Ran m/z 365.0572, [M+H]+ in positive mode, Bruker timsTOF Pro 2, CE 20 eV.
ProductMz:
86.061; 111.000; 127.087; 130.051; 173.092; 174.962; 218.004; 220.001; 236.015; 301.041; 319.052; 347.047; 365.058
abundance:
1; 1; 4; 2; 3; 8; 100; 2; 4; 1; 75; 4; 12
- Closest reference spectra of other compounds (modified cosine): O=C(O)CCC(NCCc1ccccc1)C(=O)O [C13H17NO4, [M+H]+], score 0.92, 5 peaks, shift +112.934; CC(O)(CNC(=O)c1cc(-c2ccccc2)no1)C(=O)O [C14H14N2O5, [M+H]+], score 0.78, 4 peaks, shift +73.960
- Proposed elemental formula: C13H17ClN2O6S
- Which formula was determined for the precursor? C13H18ClN2O6S+
- Formula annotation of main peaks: 347.047 C13H16ClN2O5S+; 319.052 C12H16ClN2O4S+; 218.004 C8H9ClNO2S+; 174.962 C6H4ClO2S+; 127.087 C6H11N2O+
- Rings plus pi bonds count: 6
- Structure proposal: CN(CC(=O)NCC(C)(O)C(=O)O)S(=O)(=O)c1ccc(Cl)cc1
